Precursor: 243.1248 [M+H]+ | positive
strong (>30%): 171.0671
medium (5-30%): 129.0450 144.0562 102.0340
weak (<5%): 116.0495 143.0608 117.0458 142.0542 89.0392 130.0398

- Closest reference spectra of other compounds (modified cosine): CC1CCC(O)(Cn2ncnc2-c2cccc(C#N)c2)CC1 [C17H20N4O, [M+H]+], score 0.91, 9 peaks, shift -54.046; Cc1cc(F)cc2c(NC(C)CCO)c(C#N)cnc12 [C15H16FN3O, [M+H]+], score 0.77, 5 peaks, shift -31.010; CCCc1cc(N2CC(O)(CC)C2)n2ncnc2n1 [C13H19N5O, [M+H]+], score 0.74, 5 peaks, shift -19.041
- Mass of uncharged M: 242.1168
- Predicted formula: C13H14N4O
- Ion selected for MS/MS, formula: C13H15N4O+
- Major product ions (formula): 171.0671 C9H7N4+; 144.0562 C8H6N3+; 129.0450 C8H5N2+
- Can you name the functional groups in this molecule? alcohol, nitrile, benzene ring
- Identify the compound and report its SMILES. OC(C)(C)Cn1ncnc1-c1cccc(C#N)c1
- Name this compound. 3-[1-(2-hydroxy-2-methylpropyl)-1H-1,2,4-triazol-5-yl]benzonitrile
- Instrument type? Bruker timsTOF Pro 2
- CE: 40 eV
- Collision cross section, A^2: 161.9
